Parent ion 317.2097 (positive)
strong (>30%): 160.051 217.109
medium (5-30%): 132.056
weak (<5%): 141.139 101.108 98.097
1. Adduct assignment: [M+H]+
2. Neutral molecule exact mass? 316.2012
3. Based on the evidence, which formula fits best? C16H24N6O
4. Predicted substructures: amide, tertiary amine, pyridine, piperazine, imidazole
5. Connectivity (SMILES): CC(CN1CCN(C)CC1)NC(=O)c1cnc2c(c1)ncn2C
6. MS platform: Bruker timsTOF Pro 2
7. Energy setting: 40 eV
